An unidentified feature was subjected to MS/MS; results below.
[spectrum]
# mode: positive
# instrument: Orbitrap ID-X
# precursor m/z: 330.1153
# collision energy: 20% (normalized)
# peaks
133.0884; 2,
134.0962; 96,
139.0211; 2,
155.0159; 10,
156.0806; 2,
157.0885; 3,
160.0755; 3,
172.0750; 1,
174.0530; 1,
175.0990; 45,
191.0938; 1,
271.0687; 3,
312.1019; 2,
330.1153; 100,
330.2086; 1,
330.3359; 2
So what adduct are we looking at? [M+H]+. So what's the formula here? C18H19NO3S. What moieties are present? amide; benzene ring. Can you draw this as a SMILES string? Cc1ccc(S(=O)(=O)CC(=O)N2c3ccccc3CC2C)cc1.
